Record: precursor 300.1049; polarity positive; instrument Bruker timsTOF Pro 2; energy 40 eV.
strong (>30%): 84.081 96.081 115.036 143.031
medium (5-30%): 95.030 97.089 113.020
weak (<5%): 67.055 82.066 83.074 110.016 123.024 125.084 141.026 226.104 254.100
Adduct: [M+H]+
Formula: C14H15F2NO4
Smiles: O=C(COc1ccc(F)cc1F)NC1(C(=O)O)CCCC1
Name: 1-[2-(2,4-difluorophenoxy)acetamido]cyclopentane-1-carboxylic acid
